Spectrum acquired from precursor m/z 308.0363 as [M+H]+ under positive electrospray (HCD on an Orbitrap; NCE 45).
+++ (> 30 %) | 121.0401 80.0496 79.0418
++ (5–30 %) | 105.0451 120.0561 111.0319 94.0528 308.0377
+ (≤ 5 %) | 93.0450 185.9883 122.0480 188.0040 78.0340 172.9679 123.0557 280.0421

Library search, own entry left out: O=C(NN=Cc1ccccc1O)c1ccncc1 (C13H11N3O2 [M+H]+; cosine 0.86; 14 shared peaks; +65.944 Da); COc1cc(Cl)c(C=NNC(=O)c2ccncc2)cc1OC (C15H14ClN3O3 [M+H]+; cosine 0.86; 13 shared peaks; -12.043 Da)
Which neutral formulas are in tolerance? C10H6FN7O2S (+0.8 ppm), C7H13ClF2N3O4P (-3.3 ppm), C14H11Cl2N3O (+3.6 ppm); 33 CHNOPSFCl formulas within 5 ppm
Which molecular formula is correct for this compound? C14H11Cl2N3O
What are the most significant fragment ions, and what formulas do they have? 185.9883 C8H6Cl2N+; 121.0401 C6H5N2O+; 120.0561 C6H6N3+; 105.0451 C6H5N2+; 94.0528 C5H6N2+; 93.0450 C5H5N2+; 80.0496 C5H6N+; 79.0418 C5H5N+
Top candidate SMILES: CC(=NNC(=O)c1ccncc1)c1ccc(Cl)c(Cl)c1
